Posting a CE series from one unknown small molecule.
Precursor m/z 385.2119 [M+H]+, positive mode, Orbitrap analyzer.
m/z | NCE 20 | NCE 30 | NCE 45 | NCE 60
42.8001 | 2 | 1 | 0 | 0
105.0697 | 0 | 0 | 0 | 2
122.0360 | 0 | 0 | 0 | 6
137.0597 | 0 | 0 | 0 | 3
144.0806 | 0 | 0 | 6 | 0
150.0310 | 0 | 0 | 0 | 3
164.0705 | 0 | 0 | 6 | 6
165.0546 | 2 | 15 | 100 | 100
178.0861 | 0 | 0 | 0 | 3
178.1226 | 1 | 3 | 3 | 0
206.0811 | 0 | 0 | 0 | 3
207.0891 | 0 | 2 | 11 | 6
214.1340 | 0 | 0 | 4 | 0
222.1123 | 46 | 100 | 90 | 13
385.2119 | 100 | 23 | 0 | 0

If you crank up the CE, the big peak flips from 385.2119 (C22H29N2O4+) to 165.0546 (C9H9O3+).
1. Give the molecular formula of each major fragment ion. 222.1123 C12H16NO3+, 207.0891 C11H13NO3+, 165.0546 C9H9O3+
2. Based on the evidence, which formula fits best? C22H28N2O4
3. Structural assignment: COc1cccc(C(=O)NCCCN2CCOC(c3ccccc3)C2)c1OC
